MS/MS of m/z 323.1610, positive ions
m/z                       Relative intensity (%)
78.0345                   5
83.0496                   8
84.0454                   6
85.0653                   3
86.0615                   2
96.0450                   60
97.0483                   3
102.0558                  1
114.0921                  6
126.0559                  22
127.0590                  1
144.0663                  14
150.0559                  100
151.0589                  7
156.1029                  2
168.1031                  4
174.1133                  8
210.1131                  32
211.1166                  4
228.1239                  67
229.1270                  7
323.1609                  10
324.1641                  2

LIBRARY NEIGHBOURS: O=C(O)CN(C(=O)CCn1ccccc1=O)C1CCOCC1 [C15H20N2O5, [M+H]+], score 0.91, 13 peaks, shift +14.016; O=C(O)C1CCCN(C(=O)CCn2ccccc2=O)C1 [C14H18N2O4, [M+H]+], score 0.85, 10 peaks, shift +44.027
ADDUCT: [M+H]+
NEUTRAL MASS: 322.1529
CANDIDATE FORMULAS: C9H19F5N6O (-1.0 ppm), C16H22N2O5 (+2.6 ppm), C14H27FN2OS2 (-3.6 ppm); 37 CHNOPSFCl formulas within 10 ppm
FORMULA: C16H22N2O5
SMILES: O=C(O)CCN(C(=O)CCn1ccccc1=O)C1CCOCC1
INSTRUMENT: Bruker timsTOF Pro 2
COLLISION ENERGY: 20/40/60 eV combined
CCS: 173.7
